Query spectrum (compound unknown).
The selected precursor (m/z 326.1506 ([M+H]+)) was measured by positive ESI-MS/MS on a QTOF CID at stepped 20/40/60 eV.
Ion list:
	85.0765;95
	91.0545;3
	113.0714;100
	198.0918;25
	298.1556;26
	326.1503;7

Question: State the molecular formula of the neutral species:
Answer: C18H19N3O3
Question: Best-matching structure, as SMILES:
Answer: C(=O)(CN1CCNC(=O)C1)Nc1ccccc1Oc1ccccc1
